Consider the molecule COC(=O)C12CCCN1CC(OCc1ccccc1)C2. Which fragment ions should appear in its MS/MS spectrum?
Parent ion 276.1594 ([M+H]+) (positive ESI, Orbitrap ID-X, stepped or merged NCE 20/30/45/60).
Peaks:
65.038	2	C5H5+
80.049	3	C5H6N+
84.081	4	C5H10N+
91.054	100	C7H7+
108.081	33	C7H10N+
124.076	9	C7H10NO+
156.102	2	C8H14NO2+
184.097	13	C9H14NO3+
216.138	35	C14H18NO+
276.159	78	C16H22NO3+
